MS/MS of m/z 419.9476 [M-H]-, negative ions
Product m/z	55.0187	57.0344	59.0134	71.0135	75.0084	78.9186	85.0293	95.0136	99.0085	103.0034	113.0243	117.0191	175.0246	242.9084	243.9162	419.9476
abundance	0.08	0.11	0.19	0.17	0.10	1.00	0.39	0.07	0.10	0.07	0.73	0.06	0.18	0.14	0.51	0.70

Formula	C14H13BrClNO7
Fragments	243.9162 C8H4BrClNO-, 113.0243 C5H5O3-, 85.0293 C4H5O2-, 78.9186 Br-, 59.0134 C2H3O2-
Class	Carbohydrates and carbohydrate conjugates
Groups	carboxylic acid; alcohol; glycoside; benzene ring; indole; aryl chloride; aryl bromide
Smiles	O=C(O)C1OC(Oc2c[nH]c3ccc(Br)c(Cl)c23)C(O)C(O)C1O
Instrument	Orbitrap ID-X, MSn scans merged into one pseudo-MS2
Collision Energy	merged NCE 20/30/40/60
